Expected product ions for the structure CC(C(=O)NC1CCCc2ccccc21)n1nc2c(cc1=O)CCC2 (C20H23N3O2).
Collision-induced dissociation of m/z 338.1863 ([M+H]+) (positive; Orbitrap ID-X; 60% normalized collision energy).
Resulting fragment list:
- big peaks: 131.085 [C10H11+], 163.086 [C9H11N2O+]
- mid-size peaks: 91.054 [C7H7+]
- small peaks: 137.071 [C7H9N2O+], 191.081 [C10H11N2O2+]
